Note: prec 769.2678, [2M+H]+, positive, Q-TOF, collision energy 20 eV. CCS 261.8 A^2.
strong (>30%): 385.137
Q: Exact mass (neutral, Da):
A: 384.1297
Q: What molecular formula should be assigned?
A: C18H19F3N2O4
Q: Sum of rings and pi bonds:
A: 9
